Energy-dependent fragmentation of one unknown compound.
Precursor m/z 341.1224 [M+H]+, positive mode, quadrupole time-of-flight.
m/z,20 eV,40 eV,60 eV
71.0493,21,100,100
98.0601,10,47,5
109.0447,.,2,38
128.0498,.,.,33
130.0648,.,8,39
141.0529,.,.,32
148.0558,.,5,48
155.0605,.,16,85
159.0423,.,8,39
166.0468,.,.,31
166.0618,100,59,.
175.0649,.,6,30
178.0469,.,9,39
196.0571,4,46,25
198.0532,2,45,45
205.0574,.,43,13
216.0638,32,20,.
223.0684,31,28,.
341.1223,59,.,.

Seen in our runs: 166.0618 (C7H8N3O2+) tops the low-energy scan, 71.0493 (C4H7O+) tops the high-energy scan.
Formula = C15H15F3N4O2
Smiles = O=C(Nc1cc(C(F)(F)F)ccc1C)c1cn(C2CCOC2)nn1
